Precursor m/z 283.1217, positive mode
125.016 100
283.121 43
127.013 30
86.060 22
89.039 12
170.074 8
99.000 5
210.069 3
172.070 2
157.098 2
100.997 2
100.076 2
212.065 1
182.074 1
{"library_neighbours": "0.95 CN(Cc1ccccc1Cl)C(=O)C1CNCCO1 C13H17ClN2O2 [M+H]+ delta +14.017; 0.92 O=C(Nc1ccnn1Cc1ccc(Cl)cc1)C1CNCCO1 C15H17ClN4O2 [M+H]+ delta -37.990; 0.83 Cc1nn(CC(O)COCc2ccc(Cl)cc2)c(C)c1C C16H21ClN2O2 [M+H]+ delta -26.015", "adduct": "[M+H]+", "neutral_mass": "282.1135", "candidate_formulas": "C12H18N4O2S (-2.2 ppm), C14H19ClN2O2 (+3.3 ppm), C20H14N2 (-4.5 ppm), C9H19FN4O3S (-6.3 ppm), C12H23FO2S2 (+7.3 ppm); 27 CHNOPSFCl formulas within 10 ppm", "formula": "C14H19ClN2O2", "groups": "amide; secondary amine; benzene ring; morpholine; aryl chloride", "smiles": "CCN(Cc1ccccc1Cl)C(=O)C1CNCCO1", "instrument": "Bruker timsTOF Pro 2", "collision_energy": "20/40/60 eV combined", "ccs": "164.2"}
